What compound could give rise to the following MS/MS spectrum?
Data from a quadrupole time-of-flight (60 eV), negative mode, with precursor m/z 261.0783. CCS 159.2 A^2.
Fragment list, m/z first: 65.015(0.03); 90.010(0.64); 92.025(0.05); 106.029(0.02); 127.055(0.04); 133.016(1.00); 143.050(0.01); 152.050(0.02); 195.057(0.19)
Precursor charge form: [M-H]-. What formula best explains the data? C15H10N4O. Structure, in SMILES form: N#Cc1cnn(C(=O)c2ccc3ccccc3c2)c1N.
